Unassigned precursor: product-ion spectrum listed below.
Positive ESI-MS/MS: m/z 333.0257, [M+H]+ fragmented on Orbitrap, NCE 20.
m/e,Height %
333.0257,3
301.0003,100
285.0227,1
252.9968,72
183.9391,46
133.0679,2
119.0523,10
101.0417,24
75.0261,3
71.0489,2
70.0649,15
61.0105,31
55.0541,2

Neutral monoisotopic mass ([M+H]+): 333.0257 - 1.0073 = 332.0184 Da
The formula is C12H17BrN2O2S (-3.0 ppm, RDBE 5).
Main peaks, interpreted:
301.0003 C11H14BrN2OS+, loss of methanol (CH4O)
252.9968 C10H10BrN2O+, loss of C2H8OS
183.9391 C6H3BrNO+, loss of C6H15NOS
101.0417 C5H9S+, loss of C7H9BrN2O2
61.0105 C2H5S+, loss of C10H13BrN2O2
Here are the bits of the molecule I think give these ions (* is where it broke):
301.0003 *C(CCSC)CNC(=O)c1cncc(Br)c1
252.9968 *CCC(*)CNC(=O)c1cncc(Br)c1
183.9391 *C(=O)c1cncc(Br)c1
101.0417 *CC(*)CCSC
All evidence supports C12H17BrN2O2S with the connectivity COC(CCSC)CNC(=O)c1cncc(Br)c1.
